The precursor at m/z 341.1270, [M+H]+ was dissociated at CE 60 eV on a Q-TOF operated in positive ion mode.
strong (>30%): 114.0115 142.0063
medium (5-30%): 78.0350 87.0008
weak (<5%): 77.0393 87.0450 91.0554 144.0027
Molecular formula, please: C16H21ClN2O4. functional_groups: carboxylic acid, amide, piperidine, aryl chloride. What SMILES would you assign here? Cn1cc(Cl)cc1C(=O)N1CCC(C2CCC(C(=O)O)O2)CC1.
